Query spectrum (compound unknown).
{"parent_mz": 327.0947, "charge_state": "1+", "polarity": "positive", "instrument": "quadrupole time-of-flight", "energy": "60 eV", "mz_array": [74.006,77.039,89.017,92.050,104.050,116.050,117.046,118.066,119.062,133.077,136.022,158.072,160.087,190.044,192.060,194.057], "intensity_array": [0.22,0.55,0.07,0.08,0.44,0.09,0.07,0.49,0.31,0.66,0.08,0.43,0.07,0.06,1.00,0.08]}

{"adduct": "[M+H]+", "neutral_mass": "326.0871", "diagnostic_ions": "77.039 = phenyl", "formula": "C13H18N4O2S2", "smiles": "C(CNS(=O)(=O)CC)Sc1nnc(-c2ccccc2)n1C"}
